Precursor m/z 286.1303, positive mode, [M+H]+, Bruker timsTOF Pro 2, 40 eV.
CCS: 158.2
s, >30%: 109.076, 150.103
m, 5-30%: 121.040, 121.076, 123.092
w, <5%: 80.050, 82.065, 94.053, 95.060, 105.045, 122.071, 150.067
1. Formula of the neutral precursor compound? C14H15N5O2
2. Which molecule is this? 3-(furan-3-yl)-5-({1-methyl-1H,4H,5H,6H,7H-imidazo[4,5-c]pyridin-5-yl}methyl)-1,2,4-oxadiazole
3. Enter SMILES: Cn1cnc2c1CCN(Cc1nc(-c3ccoc3)no1)C2
